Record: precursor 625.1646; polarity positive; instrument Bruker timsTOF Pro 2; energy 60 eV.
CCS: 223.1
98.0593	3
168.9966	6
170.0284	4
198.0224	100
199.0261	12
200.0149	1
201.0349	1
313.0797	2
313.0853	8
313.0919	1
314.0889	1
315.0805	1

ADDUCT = [2M+H]+
NEUTRAL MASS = 312.0780
FORMULA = C13H16N2O5S
PRECURSOR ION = C26H33N4O10S2+
FRAGMENTS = 313.0853 C13H17N2O5S+; 198.0224 C8H8NO3S+; 98.0593 C5H8NO+
NAME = 1-[3-(methylsulfamoyl)benzoyl]pyrrolidine-3-carboxylic acid
SMILES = CNS(=O)(=O)c1cccc(C(=O)N2CCC(C(=O)O)C2)c1
